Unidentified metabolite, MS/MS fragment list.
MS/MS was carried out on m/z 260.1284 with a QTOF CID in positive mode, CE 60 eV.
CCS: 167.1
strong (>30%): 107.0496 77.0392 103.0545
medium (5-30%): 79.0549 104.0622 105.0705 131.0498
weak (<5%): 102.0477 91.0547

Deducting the [M+H]+ adduct from the precursor gives 260.1284 - 1.0073 = 259.1211 Da.
Against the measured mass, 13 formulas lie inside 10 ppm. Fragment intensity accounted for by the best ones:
C15H17NO3 +1.1 ppm, 100%
C8H17N7OS -1.6 ppm, 97%
C8H14FN7O2 +7.0 ppm, 100%
Result: C15H17NO3 (+1.1 ppm, RDBE 8). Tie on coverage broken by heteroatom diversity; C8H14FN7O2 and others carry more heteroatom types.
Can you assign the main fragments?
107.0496 C7H7O+, loss of C8H11NO2
104.0622 C8H8+, loss of C7H10NO3
103.0545 C8H7+, loss of C7H11NO3
79.0549 C6H7+, loss of C9H11NO3
77.0392 C6H5+, loss of C9H13NO3; phenyl
Which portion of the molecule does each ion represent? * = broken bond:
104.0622 *Cc1ccc(C*)cc1
103.0545 *Cc1ccc(C*)cc1
79.0549 *c1ccc(*)cc1
77.0392 *c1ccc(*)cc1
All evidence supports C15H17NO3 with the connectivity O=C(O)Cc1ccc(CNC(=O)C2CC=CC2)cc1.
